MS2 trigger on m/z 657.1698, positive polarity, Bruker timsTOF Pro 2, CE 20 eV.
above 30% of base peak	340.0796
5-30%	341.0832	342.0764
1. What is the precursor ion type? [2M+Na]+
2. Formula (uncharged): C14H17F2NO3S
